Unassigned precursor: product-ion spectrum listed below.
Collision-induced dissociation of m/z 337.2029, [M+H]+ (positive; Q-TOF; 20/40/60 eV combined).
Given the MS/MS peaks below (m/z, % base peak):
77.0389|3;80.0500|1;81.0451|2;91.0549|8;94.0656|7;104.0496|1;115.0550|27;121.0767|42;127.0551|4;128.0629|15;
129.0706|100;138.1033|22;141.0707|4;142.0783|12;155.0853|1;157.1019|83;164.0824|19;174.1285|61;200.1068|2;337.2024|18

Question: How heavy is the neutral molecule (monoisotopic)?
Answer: 336.1950
Question: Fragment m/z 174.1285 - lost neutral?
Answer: C8H9N3O
Question: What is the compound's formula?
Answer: C20H24N4O
Question: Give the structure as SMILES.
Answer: O=C(NCC1CC12CCc1ccccc12)NC1CCc2[nH]ncc2C1
